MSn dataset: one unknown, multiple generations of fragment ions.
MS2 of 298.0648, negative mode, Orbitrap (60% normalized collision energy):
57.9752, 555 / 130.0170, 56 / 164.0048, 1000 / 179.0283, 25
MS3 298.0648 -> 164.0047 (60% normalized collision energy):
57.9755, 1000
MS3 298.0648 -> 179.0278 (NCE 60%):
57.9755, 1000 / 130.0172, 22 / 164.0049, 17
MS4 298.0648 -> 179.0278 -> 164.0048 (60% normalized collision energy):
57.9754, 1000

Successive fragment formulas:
C15H12N3O2S- -(C8H8NO)-> C7H4N2OS-
C15H12N3O2S- -(C7H5NO)-> C8H7N2OS- -(CH3)-> C7H4N2OS-
{"adduct": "[M-H]-", "formula": "C15H13N3O2S", "class": "Benzenoids > Benzene and substituted derivatives > N-phenylureas", "smiles": "n1c(NC(=O)Nc2ccccc2)sc2cc(OC)ccc12", "name": "Frentizole"}
